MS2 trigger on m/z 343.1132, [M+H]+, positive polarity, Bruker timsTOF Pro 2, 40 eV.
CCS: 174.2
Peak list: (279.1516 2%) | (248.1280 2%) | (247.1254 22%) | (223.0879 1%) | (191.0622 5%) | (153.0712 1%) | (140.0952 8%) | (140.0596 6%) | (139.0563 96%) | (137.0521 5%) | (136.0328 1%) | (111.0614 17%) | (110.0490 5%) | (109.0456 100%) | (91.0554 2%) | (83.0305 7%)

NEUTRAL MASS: 342.1050
PRECURSOR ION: C15H20FN2O4S+
FRAGMENTS: 140.0952 C7H12N2O+; 139.0563 C8H8FO+; 111.0614 C7H8F+; 109.0456 C7H6F+; 83.0305 C5H4F+
DIAGNOSTIC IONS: 109.0456 = fluorobenzyl
FORMULA: C15H19FN2O4S
RDBE: 7
GROUPS: methoxy, benzene ring, aryl fluoride
SMILES: COc1ccc(F)cc1CS(=O)(=O)Cc1nnc(C(C)(C)C)o1
